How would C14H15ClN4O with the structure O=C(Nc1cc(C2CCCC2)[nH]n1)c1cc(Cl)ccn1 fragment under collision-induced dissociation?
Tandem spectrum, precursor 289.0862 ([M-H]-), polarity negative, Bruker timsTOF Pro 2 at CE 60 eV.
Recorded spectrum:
strong (>30%): 176.083 147.045 148.051
medium (5-30%): 121.029 134.035 174.068 174.072 122.026
weak (<5%): 108.019 122.036 134.039
Ion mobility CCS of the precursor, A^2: 174.7
